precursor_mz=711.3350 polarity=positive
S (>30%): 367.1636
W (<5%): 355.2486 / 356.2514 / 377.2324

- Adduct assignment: [2M+Na]+
- Mass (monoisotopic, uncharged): 344.1736
- Which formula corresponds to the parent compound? C19H24N2O4
- What's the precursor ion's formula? C38H48N4NaO8+
- Assign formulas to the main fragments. 367.1636 C19H24N2NaO4+
- Instrument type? Bruker timsTOF Pro 2
- CE: 20 eV
- CCS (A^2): 275.0
